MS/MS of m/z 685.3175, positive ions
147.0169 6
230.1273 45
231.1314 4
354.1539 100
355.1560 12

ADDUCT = [2M+Na]+
FORMULA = C16H21N5O3
GROUPS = urea, pyridine, pyrrolidine
SMILES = Cc1conc1NC(=O)N1CCC(Oc2cccnc2N(C)C)C1
INSTRUMENT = Bruker timsTOF Pro 2
COLLISION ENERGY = 20/40/60 eV combined
CCS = 258.0
